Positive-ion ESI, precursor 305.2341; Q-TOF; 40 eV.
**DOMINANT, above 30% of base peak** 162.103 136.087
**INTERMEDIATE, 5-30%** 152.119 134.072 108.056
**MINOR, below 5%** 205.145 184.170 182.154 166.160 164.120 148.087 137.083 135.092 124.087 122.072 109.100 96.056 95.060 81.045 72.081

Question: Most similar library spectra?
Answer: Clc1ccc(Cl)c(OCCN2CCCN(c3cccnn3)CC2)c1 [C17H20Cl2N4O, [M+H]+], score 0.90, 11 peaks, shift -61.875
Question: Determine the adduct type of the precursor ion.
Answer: [M+H]+
Question: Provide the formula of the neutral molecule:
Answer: C17H28N4O
Question: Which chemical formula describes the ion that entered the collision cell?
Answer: C17H29N4O+
Question: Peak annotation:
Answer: 162.103 C9H12N3+; 152.119 C8H14N3+; 136.087 C7H10N3+; 134.072 C7H8N3+; 122.072 C6H8N3+; 108.056 C5H6N3+; 95.060 C5H7N2+
Question: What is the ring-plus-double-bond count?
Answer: 6
Question: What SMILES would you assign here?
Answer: OC(CN1CCCN(c2cccnn2)CC1)C1CCCCC1
